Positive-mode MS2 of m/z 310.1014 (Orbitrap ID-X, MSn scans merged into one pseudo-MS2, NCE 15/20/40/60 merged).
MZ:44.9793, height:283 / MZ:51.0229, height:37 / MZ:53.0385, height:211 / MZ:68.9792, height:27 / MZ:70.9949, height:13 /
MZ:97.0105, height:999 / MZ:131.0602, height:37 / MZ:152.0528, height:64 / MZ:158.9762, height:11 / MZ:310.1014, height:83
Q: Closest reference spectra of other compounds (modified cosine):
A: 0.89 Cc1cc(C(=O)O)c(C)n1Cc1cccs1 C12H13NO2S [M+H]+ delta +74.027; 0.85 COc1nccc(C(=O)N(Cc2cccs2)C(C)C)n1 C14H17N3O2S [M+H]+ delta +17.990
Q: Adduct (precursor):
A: [M+H]+
Q: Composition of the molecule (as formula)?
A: C17H15N3OS
Q: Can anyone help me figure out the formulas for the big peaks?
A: 152.0528 C8H10NS+; 131.0602 C8H7N2+; 97.0105 C5H5S+; 53.0385 C4H5+; 51.0229 C4H3+
Q: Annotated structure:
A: O=C(c1cnc2ccccc2n1)N(Cc1ccsc1)C1CC1
